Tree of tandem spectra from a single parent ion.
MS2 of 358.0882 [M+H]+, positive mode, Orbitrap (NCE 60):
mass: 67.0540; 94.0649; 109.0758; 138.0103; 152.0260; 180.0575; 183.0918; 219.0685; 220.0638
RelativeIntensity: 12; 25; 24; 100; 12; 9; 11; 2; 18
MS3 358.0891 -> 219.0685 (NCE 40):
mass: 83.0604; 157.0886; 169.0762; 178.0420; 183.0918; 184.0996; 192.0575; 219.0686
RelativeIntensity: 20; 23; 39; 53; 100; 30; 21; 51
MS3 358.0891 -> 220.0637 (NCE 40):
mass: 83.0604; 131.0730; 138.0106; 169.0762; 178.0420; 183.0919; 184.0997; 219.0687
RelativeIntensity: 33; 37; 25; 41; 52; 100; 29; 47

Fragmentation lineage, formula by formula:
C17H17ClN5S+ -(C5H5N3S)-> C12H12ClN2+
C17H17ClN5S+ -(C6H6N2S)-> C11H11ClN3+
Best-fit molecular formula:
C17H16ClN5S
Elucidated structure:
Clc1ccccc1-n1ncc(NCc2nc(C#N)cs2)c1C(C)C
